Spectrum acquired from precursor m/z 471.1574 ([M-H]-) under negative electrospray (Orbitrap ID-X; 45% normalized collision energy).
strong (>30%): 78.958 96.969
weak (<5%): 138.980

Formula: C22H30FO8P
Diagnostic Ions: 96.969 = dihydrogen phosphate; 78.958 = metaphosphate
Groups: ketone; alcohol; phosphate; steroid-type tetracycle
Smiles: C1=CC2(C)C(=CC1=O)CCC1C3CC(C)C(O)(C(=O)COP(=O)(O)O)C3(C)CC(O)C12F
